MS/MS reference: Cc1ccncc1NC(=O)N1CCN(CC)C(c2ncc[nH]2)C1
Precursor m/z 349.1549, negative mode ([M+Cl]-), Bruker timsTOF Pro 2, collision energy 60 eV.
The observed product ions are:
DOMINANT: 179.1298 [C9H15N4-]. INTERMEDIATE: 93.0457 [C5H5N2-] / 107.0484. MINOR: 81.0463 [C4H5N2-] / 124.0883 [C6H10N3-] / 136.0864 [C7H10N3-] / 151.0974 [C7H11N4-].
